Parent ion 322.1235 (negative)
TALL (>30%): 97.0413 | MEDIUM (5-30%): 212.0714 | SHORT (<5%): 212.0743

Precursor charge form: [M-H]-. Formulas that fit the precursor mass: C15H21N3O3S (+1.3 ppm), C16H14FN7 (+4.0 ppm), C12H19F2N3O5 (+4.6 ppm), C7H20ClF2N7O3 (+7.3 ppm), C14H24Cl2FN3 (-7.3 ppm); 42 CHNOPSFCl formulas within 10 ppm. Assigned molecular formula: C15H21N3O3S. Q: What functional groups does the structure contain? sulfonamide, benzene ring. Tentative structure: Cc1noc(CCNS(=O)(=O)c2ccc(C(C)(C)C)cc2)n1. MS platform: Bruker timsTOF Pro 2. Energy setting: 40 eV. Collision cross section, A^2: 185.7.
